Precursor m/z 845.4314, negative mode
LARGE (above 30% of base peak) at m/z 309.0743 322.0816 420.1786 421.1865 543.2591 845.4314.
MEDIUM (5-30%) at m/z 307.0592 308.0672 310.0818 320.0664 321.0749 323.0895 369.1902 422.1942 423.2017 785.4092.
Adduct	[M-H]-
Formula	C46H62N4O11
Fragments	785.4092 C44H57N4O9-
Class	Phenylpropanoids and polyketides > Macrolactams
Smiles	COC1C=COC2(C)Oc3c(C)c(O)c4c(O)c(c5c(c4c3C2=O)=NC2(CCN(CC(C)C)CC2)N=5)NC(=O)C(C)=CC=CC(C)C(O)C(C)C(O)C(C)C(OC(C)=O)C1C
Name	rifabutin
Instrument	Orbitrap ID-X, MSn scans merged into one pseudo-MS2
Collision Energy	stepped or merged NCE 20/40/45/60
